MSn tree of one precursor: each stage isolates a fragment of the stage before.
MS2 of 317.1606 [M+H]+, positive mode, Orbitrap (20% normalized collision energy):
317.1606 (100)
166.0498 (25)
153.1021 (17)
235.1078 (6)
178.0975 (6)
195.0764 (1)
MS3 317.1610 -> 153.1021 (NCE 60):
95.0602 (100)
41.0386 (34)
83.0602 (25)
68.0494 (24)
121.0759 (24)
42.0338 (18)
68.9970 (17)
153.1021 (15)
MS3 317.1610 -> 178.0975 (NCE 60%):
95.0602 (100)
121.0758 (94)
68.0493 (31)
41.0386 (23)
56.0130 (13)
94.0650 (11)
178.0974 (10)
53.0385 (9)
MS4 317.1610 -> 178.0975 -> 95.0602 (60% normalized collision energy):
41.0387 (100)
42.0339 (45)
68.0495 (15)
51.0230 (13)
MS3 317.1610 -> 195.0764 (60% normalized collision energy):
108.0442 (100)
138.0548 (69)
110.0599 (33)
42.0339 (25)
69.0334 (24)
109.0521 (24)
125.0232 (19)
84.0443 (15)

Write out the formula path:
C16H21N4O3+ -(C8H8N2O2)-> C8H13N2O+
C16H21N4O3+ -(C7H9NO2)-> C9H12N3O+ -(C4H5NO)-> C5H7N2+
C16H21N4O3+ -(C7H10N2)-> C9H11N2O3+
1. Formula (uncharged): C16H20N4O3
2. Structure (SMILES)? COc1cc(=O)n(C)cc1C(=O)N1CC(Cn2cc(C)cn2)C1
3. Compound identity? 4-methoxy-1-methyl-5-{3-[(4-methyl-1H-pyrazol-1-yl)methyl]azetidine-1-carbonyl}-1,2-dihydropyridin-2-one
